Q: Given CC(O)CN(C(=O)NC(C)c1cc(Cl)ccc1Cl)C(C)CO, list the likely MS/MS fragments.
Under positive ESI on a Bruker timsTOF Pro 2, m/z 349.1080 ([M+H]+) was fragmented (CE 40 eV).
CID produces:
76.076	5	C3H10NO+
98.097	40	C6H12N+
102.046	3	C8H6+
116.107	97	C6H14NO+
134.118	100	C6H16NO2+
137.016	10	C8H6Cl+
142.086	2	C7H12NO2+
172.992	28	C8H7Cl2+
Collision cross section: 180.2
